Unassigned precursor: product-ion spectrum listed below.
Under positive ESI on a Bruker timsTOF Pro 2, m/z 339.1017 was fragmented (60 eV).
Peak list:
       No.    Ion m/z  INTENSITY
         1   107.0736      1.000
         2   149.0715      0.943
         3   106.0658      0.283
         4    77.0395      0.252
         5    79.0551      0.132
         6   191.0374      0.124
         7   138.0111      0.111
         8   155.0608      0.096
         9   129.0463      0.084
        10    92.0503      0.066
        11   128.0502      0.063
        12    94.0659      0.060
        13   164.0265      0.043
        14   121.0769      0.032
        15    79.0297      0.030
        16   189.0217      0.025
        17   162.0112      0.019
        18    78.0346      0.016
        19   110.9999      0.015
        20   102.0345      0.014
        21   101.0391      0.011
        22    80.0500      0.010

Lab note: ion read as [M+H]+, so M = 339.1017 - 1.0073 = 338.0944 Da.
Accurate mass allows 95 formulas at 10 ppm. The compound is C18H15ClN4O (+2.9 ppm, 13 rings plus double bonds).
Subformula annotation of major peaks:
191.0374 C10H8ClN2+, loss of C8H8N2O
155.0608 C10H7N2+, loss of C8H9ClN2O
149.0715 C8H9N2O+, loss of C10H7ClN2
107.0736 C7H9N+, loss of C11H7ClN3O
106.0658 C7H8N+, loss of C11H8ClN3O
94.0659 C6H8N+, loss of C12H8ClN3O
92.0503 C6H6N+, loss of C12H10ClN3O
79.0551 C6H7+, loss of C12H9ClN4O
77.0395 C6H5+, loss of C12H11ClN4O; phenyl
Record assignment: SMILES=c1ncc(CNC(=O)c2ccnc(-c3ccc(Cl)cc3)n2)cc1C; formula=C18H15ClN4O
